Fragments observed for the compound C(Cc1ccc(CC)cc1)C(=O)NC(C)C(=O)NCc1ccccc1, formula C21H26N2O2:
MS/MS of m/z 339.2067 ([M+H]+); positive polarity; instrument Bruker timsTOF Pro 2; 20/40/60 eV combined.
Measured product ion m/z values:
m/z 91.054|100, 103.055|2, 104.062|3, 105.070|10, 108.081|30, 117.070|4, 119.086|35, 133.102|15, 134.096|2, 179.119|10, 204.139|38, 232.134|23.
